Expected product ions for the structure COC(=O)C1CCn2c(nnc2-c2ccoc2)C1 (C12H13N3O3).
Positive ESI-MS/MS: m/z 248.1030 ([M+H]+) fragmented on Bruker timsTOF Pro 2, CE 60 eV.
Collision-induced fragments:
- large (over 30%): 78.035 94.029
- medium (5 to 30%): 77.039 80.050 81.045 92.050 93.045 [C5H5N2+] 95.061 117.058 119.061 120.056 [C6H6N3+] 121.063 131.061 134.072 [C7H8N3+] 144.057 [C8H6N3+] 145.063 149.059 158.072 [C9H8N3+] 160.087 [C9H10N3+] 188.082 [C10H10N3O+]
Ion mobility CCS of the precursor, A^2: 152.2
